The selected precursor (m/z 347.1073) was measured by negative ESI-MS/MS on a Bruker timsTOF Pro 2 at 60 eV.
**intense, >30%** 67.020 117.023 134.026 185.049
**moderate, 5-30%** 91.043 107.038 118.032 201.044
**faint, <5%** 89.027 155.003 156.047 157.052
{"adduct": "[M-H]-", "formula": "C17H20N2O4S", "smiles": "CC1CCN(S(=O)(=O)c2ccc(NC(=O)c3ccco3)cc2)CC1"}
